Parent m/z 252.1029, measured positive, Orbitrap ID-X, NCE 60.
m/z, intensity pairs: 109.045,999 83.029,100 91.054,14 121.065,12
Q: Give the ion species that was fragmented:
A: [M+H]+
Q: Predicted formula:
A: C13H14FNO3
Q: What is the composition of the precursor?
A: C13H15FNO3+
Q: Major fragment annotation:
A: 109.045 C7H6F+
Q: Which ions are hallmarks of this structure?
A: 109.045 = fluorobenzyl
Q: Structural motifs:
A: carboxylic acid, amide, benzene ring, aryl fluoride
Q: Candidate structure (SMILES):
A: CN(Cc1ccc(F)cc1)C(=O)C1(C(=O)O)CC1
